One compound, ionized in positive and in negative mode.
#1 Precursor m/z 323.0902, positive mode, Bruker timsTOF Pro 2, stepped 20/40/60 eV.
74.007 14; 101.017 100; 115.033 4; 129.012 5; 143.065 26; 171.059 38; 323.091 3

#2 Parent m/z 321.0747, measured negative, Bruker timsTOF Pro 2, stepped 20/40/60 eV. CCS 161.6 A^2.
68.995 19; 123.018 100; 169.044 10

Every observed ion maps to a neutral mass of 322.0829 from 323.0902 as [M+H]+; 322.0820 from 321.0747 as [M-H]-.
FORMULA: C10H13F3N6OS
FRAGMENTS: from the [M-H]- precursor, 169.044 C7H9N2OS-; 68.995 CF3-
SMILES: CC(C)c1noc(C(C)Sc2nnnn2CC(F)(F)F)n1
